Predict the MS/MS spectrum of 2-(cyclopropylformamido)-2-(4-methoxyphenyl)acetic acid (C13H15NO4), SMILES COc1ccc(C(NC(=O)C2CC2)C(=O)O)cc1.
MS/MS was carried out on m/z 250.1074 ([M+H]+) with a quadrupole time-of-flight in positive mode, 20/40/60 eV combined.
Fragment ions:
77.039|26 (C6H5+)
79.055|3 (C6H7+)
81.069|3 (C6H9+)
91.054|3 (C7H7+)
94.042|30 (C6H6O+)
109.066|56 (C7H9O+)
137.060|59 (C8H9O2+)
165.055|100 (C9H9O3+)
204.102|3 (C12H14NO2+)
